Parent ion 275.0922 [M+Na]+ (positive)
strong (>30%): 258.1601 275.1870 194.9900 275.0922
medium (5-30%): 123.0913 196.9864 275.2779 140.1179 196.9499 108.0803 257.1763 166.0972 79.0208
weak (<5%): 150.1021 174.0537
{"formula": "C13H17ClN2O", "instrument": "Orbitrap ID-X", "collision_energy": "NCE 20"}
